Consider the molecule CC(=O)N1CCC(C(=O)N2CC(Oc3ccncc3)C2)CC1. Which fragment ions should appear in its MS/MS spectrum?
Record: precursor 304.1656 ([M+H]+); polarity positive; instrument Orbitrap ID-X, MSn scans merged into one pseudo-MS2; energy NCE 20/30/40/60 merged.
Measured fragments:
30-100%	84.081 [C5H10N+]; 96.044 [C5H6NO+]; 112.075 [C6H10NO+]; 154.086 [C8H12NO2+]; 304.166 [C16H22N3O3+]
5-30%	55.054 [C4H7+]; 56.049 [C3H6N+]; 94.065 [C6H8N+]; 126.091 [C7H12NO+]; 153.102 [C8H13N2O+]; 167.118 [C9H15N2O+]; 209.129 [C11H17N2O2+]; 249.124
0-5%	43.018 [C2H3O+]; 124.076 [C7H10NO+]; 272.140 [C15H18N3O2+]
